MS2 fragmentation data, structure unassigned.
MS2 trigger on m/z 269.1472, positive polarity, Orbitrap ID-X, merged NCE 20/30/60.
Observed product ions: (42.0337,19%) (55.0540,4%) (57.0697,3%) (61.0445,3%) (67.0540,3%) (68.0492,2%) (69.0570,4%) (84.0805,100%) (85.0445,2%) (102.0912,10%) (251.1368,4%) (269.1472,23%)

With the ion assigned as [M+H]+, the free molecule has mass 269.1472 - 1.0073 = 268.1399.
Elemental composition C11H19F3N2O2 (+0.2 ppm, RDBE 2), picked from 8 formulas within 5 ppm.
How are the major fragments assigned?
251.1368 C11H18F3N2O+, loss of water (H2O)
102.0912 C5H12NO+, loss of C6H8F3NO
84.0805 C5H10N+, loss of C6H10F3NO2
69.0570 C4H7N+, loss of C7H13F3NO2
55.0540 C4H7+, loss of C7H13F3N2O2
42.0337 C2H4N+, loss of C9H16F3NO2
The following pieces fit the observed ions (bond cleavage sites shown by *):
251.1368 *C1(CC)CN(C(=O)NC(C(C)C)C(F)(F)F)C1
102.0912 *N1CC(O)(CC)C1
84.0805 *N1CC(*)(CC)C1
69.0570 *NC(*)C(C)C
Verdict: CCC1(O)CN(C(=O)NC(C(C)C)C(F)(F)F)C1 (formula C11H19F3N2O2).
Exact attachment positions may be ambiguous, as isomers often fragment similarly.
